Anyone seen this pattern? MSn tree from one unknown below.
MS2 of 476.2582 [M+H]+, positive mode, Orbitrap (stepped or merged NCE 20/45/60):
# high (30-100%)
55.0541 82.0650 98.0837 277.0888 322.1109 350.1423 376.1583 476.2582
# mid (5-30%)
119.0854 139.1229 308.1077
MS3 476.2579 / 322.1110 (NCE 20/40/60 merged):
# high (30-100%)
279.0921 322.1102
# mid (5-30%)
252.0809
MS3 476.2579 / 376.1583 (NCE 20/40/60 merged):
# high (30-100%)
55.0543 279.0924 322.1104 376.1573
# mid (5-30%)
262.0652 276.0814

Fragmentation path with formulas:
C26H31FN7O+, minus C9H18N2 gives C17H13FN5O+
C26H31FN7O+, minus C5H12N2 gives C21H19FN5O+
Question: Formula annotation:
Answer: C26H30FN7O
Question: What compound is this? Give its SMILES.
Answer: COc1cc2c(-c3cnn4cc(N5CCC(N6CCN(C)CC6)CC5)cnc34)ccnc2cc1F
Question: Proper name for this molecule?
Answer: ALK2-IN-4
